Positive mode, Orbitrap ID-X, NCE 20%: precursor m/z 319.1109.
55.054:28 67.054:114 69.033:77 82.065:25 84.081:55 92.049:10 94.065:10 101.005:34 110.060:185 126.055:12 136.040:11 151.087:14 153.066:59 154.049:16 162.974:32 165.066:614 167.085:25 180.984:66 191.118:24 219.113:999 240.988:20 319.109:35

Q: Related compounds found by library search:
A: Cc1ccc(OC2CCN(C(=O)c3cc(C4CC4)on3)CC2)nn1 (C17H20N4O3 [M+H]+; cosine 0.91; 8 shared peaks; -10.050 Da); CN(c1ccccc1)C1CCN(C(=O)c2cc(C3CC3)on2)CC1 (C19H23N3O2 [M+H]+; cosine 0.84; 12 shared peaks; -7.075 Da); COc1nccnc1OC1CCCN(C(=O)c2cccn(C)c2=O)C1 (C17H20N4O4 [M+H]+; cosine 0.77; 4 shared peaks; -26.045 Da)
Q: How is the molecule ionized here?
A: [M+H]+
Q: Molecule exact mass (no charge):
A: 318.1038
Q: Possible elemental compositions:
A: C16H18N2O3S (-0.6 ppm), C13H22ClF3OS (+1.3 ppm), C11H21F2O6P (-2.4 ppm); 35 CHNOPSFCl formulas within 5 ppm
Q: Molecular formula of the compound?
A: C16H18N2O3S
Q: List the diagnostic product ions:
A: 84.081 = tetrahydropyridinium (piperidine type)
Q: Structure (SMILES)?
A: O=C(c1cc(C2CC2)on1)N1CCC(Oc2ccsc2)CC1
